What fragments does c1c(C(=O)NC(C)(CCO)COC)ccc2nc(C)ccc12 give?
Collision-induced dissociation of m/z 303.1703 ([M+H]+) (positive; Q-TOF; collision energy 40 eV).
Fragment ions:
LARGE, above 30% of base peak: 187.087 [C11H11N2O+]
MEDIUM, 5-30%: 143.073 [C10H9N+] 144.081 [C10H10N+] 303.171 [C17H23N2O3+]
SMALL, below 5%: 142.065 [C10H8N+] 169.076 [C11H9N2+]
CCS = 178.1
